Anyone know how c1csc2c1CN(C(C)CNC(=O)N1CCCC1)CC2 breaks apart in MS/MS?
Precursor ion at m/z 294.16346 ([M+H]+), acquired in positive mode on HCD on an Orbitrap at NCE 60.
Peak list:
mz,intensity,formula
55.05405,470,C4H7+
56.01293,50,C2H2NO+
70.06489,59,C4H8N+
72.08051,231,C4H10N+
84.04415,68,C4H6NO+
98.05982,999,C5H8NO+
113.07078,354,C5H9N2O+
155.11789,327,C8H15N2O+
